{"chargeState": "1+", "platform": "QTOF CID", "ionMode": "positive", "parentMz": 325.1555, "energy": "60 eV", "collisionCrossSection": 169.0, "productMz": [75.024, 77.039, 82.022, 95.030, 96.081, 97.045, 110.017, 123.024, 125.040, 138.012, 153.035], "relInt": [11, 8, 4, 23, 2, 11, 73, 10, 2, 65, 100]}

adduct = [M+H]+
formula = C16H21FN2O4
smiles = CNC(=O)CC1(O)CCCN(C(=O)c2c(F)cccc2OC)C1
